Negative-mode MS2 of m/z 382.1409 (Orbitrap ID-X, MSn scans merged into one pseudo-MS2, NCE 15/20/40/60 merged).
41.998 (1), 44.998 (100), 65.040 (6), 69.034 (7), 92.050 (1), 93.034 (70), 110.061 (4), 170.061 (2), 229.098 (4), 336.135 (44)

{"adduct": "[M+HCOO]-", "formula": "C19H19N3O3", "precursor_ion": "C20H20N3O5-", "neutral_losses": "CH2O2 (formic acid from the adduct) to 336.135", "smiles": "Cc1noc(C)c1CC(=O)NCc1cccnc1Oc1ccccc1", "name": "2-(3,5-DIMETHYL-1,2-OXAZOL-4-YL)-N-[(2-PHENOXYPYRIDIN-3-YL)METHYL]ACETAMIDE"}
